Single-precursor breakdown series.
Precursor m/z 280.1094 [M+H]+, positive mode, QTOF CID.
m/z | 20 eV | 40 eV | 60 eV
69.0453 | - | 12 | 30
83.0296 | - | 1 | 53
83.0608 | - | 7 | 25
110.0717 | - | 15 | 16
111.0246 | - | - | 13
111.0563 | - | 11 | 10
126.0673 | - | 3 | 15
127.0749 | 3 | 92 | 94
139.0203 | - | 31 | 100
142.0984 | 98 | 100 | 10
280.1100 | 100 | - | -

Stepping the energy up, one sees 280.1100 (C13H15FN3O3+) lose its lead to 139.0203 (C7H4FO2+).
- Top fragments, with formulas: 142.0984 C6H12N3O+, 139.0203 C7H4FO2+, 111.0246 C6H4FO+, 110.0717 C5H8N3+, 83.0608 C4H7N2+, 83.0296 C5H4F+
- Suggest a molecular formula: C13H14FN3O3
- What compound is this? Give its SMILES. COc1c(NC(=O)c2c(O)cccc2F)c(C)nn1C
